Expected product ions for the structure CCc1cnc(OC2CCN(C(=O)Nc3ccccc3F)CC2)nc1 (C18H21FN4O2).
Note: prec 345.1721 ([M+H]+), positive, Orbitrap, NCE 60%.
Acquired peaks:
```text
{42.034, 53}
{55.054, 346}
{56.049, 399}
{67.054, 550}
{82.065, 41}
{84.080, 685}
{110.040, 24}
{110.060, 161}
{125.070, 999}
```
